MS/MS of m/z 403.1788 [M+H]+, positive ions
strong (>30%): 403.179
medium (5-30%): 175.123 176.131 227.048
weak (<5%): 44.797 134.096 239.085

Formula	C20H26N4O3S
Fragments	227.048 C9H11N2O3S+; 176.131 C11H16N2+; 175.123 C11H15N2+
Smiles	Cc1ccccc1N1CCN(S(=O)(=O)c2cc3n(c2)CCCN(C)C3=O)CC1
Name	2-METHYL-8-{[4-(2-METHYLPHENYL)PIPERAZIN-1-YL]SULFONYL}-1H,2H,3H,4H,5H-PYRROLO[1,2-A][1,4]DIAZEPIN-1-ONE
Instrument	Orbitrap ID-X
Collision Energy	NCE 20
